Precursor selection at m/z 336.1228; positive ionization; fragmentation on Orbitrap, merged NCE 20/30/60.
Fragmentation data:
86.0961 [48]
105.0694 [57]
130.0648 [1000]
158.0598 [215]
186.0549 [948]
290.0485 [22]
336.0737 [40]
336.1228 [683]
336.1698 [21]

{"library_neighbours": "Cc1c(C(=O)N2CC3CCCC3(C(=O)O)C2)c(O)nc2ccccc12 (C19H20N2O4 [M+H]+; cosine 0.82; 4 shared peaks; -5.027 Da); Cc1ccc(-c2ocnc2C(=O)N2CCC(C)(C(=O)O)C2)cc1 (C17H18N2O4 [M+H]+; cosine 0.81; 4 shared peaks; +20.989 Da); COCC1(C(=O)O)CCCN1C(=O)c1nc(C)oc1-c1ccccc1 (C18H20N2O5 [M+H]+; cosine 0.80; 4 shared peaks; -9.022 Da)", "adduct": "[M+H]+", "formula": "C20H17NO4", "fragments": "186.0549 C11H8NO2+, 158.0598 C10H8NO+, 130.0648 C9H8N+, 105.0694 C8H9+", "smiles": "Cc1ccc(C(=O)COC(=O)c2cc(=O)[nH]c3ccc(C)cc23)cc1", "name": "2-(4-methylphenyl)-2-oxoethyl 2-hydroxy-6-methyl-4-quinolinecarboxylate"}
